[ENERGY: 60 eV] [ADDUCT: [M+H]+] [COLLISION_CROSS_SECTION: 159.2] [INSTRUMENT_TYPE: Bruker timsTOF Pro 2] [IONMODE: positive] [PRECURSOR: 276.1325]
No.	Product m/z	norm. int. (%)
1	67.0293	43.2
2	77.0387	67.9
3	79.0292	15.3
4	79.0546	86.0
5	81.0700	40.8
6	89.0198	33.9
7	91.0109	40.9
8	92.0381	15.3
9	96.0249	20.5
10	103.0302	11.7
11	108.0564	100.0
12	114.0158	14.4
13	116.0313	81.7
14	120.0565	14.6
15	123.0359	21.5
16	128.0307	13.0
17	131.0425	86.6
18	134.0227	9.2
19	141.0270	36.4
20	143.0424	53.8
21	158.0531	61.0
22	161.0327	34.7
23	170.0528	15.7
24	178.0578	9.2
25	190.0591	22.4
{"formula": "C12H16F3N3O", "smiles": "Cc1cc(C(F)(F)F)nc(NCC2(CO)CCC2)n1", "name": "[1-({[4-methyl-6-(trifluoromethyl)pyrimidin-2-yl]amino}methyl)cyclobutyl]methanol"}
